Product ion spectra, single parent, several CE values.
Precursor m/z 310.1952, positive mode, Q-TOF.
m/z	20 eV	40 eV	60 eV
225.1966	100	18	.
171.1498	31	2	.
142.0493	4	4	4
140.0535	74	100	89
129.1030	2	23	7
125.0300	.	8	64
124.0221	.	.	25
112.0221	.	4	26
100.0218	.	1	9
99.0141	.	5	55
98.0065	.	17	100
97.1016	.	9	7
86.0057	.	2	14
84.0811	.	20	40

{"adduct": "[M+H]+", "fragments": "225.1966 C13H25N2O+, 171.1498 C9H19N2O+, 140.0535 C7H10NS+, 129.1030 C6H13N2O+, 125.0300 C6H7NS+, 124.0221 C6H6NS+, 112.0221 C5H6NS+, 86.0057 C3H4NS+", "formula": "C16H27N3OS", "smiles": "CCC(C)(NCC(=O)NC1CCCCC1C)c1nccs1"}
